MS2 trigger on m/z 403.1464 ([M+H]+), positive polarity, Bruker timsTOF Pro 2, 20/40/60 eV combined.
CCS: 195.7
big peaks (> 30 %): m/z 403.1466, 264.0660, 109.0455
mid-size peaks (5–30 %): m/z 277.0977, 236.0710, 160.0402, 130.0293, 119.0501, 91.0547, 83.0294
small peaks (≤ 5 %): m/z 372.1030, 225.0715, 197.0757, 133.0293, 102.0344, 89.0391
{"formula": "C24H19FN2O3", "smiles": "CN(Cc1cccc(F)c1)C(=O)c1cccc(CN2C(=O)c3ccccc3C2=O)c1", "name": "3-[(1,3-dioxo-2,3-dihydro-1H-isoindol-2-yl)methyl]-N-[(3-fluorophenyl)methyl]-N-methylbenzamide"}
